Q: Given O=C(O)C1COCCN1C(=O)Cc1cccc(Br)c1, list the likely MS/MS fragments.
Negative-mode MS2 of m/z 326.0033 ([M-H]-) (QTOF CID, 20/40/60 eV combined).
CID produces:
**BIG PEAKS (above 30% of base peak)** 130.051
**MID-SIZE PEAKS (5-30%)** 78.919 168.966 194.945 282.014 326.004
**SMALL PEAKS (below 5%)** 212.955
